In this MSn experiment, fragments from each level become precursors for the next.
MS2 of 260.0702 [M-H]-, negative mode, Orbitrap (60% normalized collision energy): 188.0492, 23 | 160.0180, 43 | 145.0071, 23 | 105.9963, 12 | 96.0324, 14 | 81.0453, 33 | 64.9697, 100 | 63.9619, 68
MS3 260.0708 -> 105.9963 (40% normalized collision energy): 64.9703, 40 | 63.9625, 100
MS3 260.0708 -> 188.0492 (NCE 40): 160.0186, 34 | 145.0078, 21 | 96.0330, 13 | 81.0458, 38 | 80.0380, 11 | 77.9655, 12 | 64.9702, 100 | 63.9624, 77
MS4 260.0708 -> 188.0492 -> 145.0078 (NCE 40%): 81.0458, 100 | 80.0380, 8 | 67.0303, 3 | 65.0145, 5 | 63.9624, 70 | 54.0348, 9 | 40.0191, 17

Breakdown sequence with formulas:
C9H14N3O4S- -(C7H10N2O2)-> C2H4NO2S-
C9H14N3O4S- -(C3H4O2)-> C6H10N3O2S- -(C2H5N)-> C4H5N2O2S-
- Suggest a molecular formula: C9H15N3O4S
- Structure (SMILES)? N(CC)(CCC(=O)O)S(=O)(=O)c1cn(C)cn1
